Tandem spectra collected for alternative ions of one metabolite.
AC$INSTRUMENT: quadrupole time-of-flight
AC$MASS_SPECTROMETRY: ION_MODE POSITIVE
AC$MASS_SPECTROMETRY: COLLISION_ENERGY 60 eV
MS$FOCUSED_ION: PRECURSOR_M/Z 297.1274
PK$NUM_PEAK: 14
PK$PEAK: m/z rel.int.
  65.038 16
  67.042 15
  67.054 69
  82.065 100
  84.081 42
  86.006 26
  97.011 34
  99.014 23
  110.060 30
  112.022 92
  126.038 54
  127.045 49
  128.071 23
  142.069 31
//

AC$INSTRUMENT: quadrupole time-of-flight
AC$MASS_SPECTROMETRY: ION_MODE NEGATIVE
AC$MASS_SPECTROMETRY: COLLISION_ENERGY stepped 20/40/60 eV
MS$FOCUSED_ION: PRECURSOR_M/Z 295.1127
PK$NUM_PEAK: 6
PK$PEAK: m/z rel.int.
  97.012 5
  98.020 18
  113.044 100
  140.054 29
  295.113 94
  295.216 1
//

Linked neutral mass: 296.1201 from 297.1274 as [M+H]+; 296.1200 from 295.1127 as [M-H]-
Provide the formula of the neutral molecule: C14H20N2O3S. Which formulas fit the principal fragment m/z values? from the [M-H]- precursor, 140.054 C7H10NS-. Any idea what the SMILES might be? CC(C)(C)c1ncsc1C(=O)N1CCC(C(=O)O)CC1.
